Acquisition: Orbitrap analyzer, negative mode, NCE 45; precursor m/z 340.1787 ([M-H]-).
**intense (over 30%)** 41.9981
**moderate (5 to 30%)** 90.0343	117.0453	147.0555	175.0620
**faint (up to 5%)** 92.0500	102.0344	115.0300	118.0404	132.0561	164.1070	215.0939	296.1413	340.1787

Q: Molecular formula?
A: C18H23N5O2
Q: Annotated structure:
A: Cn1nnc2cc(C(=O)NC3CC(=O)N(C4CCCCC4)C3)ccc21
